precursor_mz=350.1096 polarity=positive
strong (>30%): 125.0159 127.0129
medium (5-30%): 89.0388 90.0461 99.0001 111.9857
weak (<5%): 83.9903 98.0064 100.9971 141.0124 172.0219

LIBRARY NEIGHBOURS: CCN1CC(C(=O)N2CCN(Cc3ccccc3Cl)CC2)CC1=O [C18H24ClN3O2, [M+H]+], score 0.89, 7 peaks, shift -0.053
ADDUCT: [M+H]+
FORMULA: C17H20ClN3OS
RDBE: 9
NAME: 2-(aminomethyl)-N-[(2-chlorophenyl)methyl]-N-cyclopentyl-1,3-thiazole-4-carboxamide
SMILES: C(c1ccccc1Cl)N(C(=O)c1csc(CN)n1)C1CCCC1
INSTRUMENT: Bruker timsTOF Pro 2
COLLISION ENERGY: 60 eV
CCS: 180.5
